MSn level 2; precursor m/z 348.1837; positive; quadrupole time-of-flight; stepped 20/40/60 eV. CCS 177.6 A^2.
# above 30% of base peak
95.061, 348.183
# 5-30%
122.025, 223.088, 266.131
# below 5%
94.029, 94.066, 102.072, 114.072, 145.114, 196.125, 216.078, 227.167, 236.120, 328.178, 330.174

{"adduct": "[M+H]+", "formula": "C17H22FN5O2", "precursor_ion": "C17H23FN5O2+", "fragments": "266.131 C13H17FN3O2+; 236.120 C12H15FN3O+; 227.167 C11H20FN4+; 223.088 C11H12FN2O2+; 122.025 C6H4NO2+", "smiles": "CN(CC1CC(F)CN1Cc1nccn1C)C(=O)c1ccc(O)nc1"}
